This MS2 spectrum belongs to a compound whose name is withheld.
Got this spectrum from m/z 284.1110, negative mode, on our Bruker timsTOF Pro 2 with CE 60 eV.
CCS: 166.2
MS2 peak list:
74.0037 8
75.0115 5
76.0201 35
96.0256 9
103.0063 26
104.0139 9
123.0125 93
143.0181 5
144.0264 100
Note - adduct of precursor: [M-H]-
Assigned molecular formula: C14H17F2NO3
Suggested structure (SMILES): CCOC1CC(CC(=O)Nc2c(O)cc(F)cc2F)C1
